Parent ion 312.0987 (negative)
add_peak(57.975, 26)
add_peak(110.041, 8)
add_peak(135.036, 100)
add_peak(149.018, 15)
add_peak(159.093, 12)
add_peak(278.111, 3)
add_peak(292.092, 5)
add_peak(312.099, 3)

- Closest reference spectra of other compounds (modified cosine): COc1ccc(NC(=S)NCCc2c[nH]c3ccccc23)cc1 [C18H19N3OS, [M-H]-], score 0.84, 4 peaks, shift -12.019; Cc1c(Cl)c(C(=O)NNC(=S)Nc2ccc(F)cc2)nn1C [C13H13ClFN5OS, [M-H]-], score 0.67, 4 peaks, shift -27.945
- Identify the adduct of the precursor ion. [M-H]-
- Formula: C17H16FN3S
- Main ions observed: 292.092 C17H14N3S-; 159.093 C10H11N2-; 149.018 C7H5N2S-; 110.041 C6H5FN-; 57.975 CNS-
- Detected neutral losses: FH (hydrogen fluoride) to 292.092
- Deduced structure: c1(F)ccccc1NC(=S)NCCc1c[nH]c2ccccc12
- Compound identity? 1-(2-fluorophenyl)-3-[2-(1H-indol-3-yl)ethyl]thiourea
- Instrument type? Orbitrap ID-X
- CE: NCE 20
